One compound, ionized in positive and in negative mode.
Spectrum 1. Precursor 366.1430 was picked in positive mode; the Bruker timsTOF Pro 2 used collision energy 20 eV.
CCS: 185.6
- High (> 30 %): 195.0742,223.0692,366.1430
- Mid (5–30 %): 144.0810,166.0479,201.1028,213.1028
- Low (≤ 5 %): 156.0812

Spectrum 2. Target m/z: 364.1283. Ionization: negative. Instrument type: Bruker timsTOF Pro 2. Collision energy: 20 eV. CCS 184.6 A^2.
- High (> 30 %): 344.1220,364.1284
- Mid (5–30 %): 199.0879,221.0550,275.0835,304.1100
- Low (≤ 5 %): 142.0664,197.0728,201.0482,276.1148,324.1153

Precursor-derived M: 365.1357 from 366.1430 as [M+H]+; 365.1356 from 364.1283 as [M-H]-.
Question: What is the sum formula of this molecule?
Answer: C18H18F3N3O2
Question: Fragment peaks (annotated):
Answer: from the [M-H]- precursor, 344.1220 C18H16F2N3O2-, 304.1100 C18H14N3O2-, 276.1148 C17H14N3O-, 221.0550 C8H8F3N2O2-, 199.0879 C12H11N2O-
Question: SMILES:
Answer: O=C(CNC(=O)C1CNCC1C(F)(F)F)Nc1cccc2ccccc12
Question: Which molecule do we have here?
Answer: rac-N-(naphthalen-1-yl)-2-{[(3R,4R)-4-(trifluoromethyl)pyrrolidin-3-yl]formamido}acetamide
